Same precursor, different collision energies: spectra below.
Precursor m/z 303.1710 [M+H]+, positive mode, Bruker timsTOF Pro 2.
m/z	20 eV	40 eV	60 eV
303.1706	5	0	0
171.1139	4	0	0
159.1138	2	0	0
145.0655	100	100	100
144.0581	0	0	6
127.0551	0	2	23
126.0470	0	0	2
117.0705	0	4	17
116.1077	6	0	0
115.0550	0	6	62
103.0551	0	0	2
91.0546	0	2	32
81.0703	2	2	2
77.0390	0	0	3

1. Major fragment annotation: 145.0655 C10H9O+, 127.0551 C10H7+, 117.0705 C9H9+, 115.0550 C9H7+, 91.0546 C7H7+
2. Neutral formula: C17H22N2O3
3. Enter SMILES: Cc1c(CNC(=O)NC2CC(CCO)C2)oc2ccccc12
